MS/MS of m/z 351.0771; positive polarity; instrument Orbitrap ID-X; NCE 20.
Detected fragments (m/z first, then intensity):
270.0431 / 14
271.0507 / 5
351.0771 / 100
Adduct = [M+Na]+
Formula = C17H16N2O3S
Rdbe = 11
Smiles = c1(CN(C(=O)C2CC2)c2nc3c(OC)cccc3s2)ccco1
